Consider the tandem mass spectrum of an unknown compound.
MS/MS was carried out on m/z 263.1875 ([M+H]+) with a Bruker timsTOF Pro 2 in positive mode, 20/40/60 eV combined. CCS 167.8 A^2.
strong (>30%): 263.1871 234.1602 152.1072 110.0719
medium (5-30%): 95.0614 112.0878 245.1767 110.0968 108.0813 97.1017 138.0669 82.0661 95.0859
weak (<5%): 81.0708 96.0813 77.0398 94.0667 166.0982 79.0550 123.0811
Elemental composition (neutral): C14H22N4O
Write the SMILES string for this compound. Cc1n[nH]c(C)c1NC(=O)C1CC1C1CCNCC1
